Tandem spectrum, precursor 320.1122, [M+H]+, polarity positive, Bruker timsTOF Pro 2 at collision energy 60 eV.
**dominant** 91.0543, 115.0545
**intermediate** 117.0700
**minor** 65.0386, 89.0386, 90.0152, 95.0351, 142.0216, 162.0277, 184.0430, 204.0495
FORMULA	C15H12F3N5
GROUPS	benzene ring; pyrimidine; trifluoromethyl
NAME	N-({bicyclo[4.2.0]octa-1,3,5-trien-7-yl}methyl)-5-(trifluoromethyl)-[1,2,4]triazolo[1,5-a]pyrimidin-7-amine
SMILES	c1(C(F)(F)F)cc(NCC2Cc3ccccc32)n2ncnc2n1
